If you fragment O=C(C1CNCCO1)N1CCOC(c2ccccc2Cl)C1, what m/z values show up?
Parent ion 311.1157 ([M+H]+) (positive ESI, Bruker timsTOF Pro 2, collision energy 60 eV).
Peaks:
strong (>30%): 86.060 [C4H8NO+]
medium (5-30%): 130.066 [C9H8N+] 103.055 [C8H7+] 125.016 [C7H6Cl+] 118.066 [C8H8N+] 144.081 [C10H10N+] 119.074 [C8H9N+] 91.054 [C7H7+] 137.016 [C8H6Cl+] 116.062 [C9H8+] 117.058 [C8H7N+] 154.042 [C8H9ClN+] 153.034
weak (<5%): 128.062 [C10H8+] 68.049 [C4H6N+] 180.058 [C10H11ClN+] 77.038 [C6H5+] 115.055 [C9H7+] 102.046 [C8H6+]
